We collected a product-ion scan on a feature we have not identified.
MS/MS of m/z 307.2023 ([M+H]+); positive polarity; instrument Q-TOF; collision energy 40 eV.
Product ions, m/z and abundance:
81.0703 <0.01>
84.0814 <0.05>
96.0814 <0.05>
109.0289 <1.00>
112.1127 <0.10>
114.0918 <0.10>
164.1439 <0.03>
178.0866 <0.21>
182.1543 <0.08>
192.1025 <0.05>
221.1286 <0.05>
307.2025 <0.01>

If [M+H]+ is correct, the neutral compound is 307.2023 - 1.0073 = 306.1950 Da.
Even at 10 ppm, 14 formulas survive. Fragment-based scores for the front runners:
C17H26N2O3 +2.2 ppm, 100%
C12H27ClN6O +5.0 ppm, 98%
C11H27N6O2P +5.6 ppm, 27%
Tied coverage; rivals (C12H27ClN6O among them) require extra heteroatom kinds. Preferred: C17H26N2O3, +2.2 ppm, RDBE 6.
Here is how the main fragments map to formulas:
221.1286 C12H17N2O2+, loss of C5H10O
192.1025 C11H14NO2+, loss of C6H13NO
182.1543 C11H20NO+, loss of C6H7NO2
178.0866 C10H12NO2+, loss of C7H15NO
114.0918 C6H12NO+, loss of C11H15NO2
112.1127 C7H14N+, loss of C10H13NO3
109.0289 C6H5O2+, loss of C11H22N2O
96.0814 C6H10N+, loss of C11H17NO3
84.0814 C5H10N+, loss of C12H17NO3; tetrahydropyridinium (piperidine type)
Bond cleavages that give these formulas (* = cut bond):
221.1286 *CN1CCC(NC(=O)c2ccoc2C)CC1
192.1025 *CCC(CC*)NC(=O)c1ccoc1C
182.1543 *C1CCN(CCC2(O)CCC2)CC1
114.0918 *N(*)CCC1(O)CCC1
Compound: Cc1occc1C(=O)NC1CCN(CCC2(O)CCC2)CC1; Formula: C17H26N2O3
